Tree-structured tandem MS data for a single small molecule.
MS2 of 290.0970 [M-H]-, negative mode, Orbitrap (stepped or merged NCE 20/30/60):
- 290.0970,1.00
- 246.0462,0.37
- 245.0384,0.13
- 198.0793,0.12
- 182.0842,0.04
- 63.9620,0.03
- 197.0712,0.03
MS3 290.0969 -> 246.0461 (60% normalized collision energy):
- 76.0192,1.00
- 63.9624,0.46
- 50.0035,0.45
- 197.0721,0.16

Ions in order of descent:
C14H16N3O2S- -(C2H6N)-> C12H10N2O2S-
1. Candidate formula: C14H17N3O2S
2. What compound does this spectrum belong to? 6-(benzylamino)-N,N-dimethylpyridine-3-sulfonamide
3. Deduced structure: CN(C)S(=O)(=O)c1ccc(NCc2ccccc2)nc1
